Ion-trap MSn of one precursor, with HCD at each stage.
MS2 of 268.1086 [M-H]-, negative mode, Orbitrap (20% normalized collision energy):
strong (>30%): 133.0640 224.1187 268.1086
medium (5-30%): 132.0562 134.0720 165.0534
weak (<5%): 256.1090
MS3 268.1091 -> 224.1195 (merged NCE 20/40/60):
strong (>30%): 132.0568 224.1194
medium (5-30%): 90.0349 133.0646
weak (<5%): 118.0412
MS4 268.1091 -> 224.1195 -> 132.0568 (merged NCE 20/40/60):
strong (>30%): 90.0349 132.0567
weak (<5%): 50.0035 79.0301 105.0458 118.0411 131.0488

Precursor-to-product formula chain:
C15H14N3O2- -(CO2)-> C14H14N3- -(C7H8)-> C7H6N3-
1. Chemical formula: C15H15N3O2
2. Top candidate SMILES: O=C(O)c1cccc(CNc2ncnc3c2CCC3)c1
